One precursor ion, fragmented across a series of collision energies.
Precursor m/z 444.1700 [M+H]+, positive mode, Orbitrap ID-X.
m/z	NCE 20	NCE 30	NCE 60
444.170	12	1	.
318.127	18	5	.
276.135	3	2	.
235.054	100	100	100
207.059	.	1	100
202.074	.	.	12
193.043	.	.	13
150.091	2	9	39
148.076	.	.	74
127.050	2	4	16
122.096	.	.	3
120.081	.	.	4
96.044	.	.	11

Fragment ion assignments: 318.127 C16H20N3O2S+; 235.054 C11H11N2O2S+; 207.059 C10H11N2OS+; 202.074 C11H10N2O2+; 193.043 C9H9N2OS+; 150.091 C9H12NO+; 148.076 C9H10NO+; 127.050 C5H7N2O2+
Provide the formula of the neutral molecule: C21H25N5O4S
Elucidated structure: COc1cnc(OC2CCN(C(=O)CC3CSc4nc5c(c(=O)n43)CCC5)CC2)nc1
